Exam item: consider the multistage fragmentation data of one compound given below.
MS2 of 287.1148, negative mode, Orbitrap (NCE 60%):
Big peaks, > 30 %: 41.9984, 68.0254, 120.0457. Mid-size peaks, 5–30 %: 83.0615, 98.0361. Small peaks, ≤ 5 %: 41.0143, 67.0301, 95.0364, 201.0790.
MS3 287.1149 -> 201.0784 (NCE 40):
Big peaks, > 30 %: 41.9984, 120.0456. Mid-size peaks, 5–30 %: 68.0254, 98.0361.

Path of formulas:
C14H15N4O3- -(C4H6O2)-> C10H9N4O-
Adduct	[M-H]-
Formula	C14H16N4O3
Smiles	CC(C)n1ncnc1CNC(=O)c1cccc(C(=O)O)c1
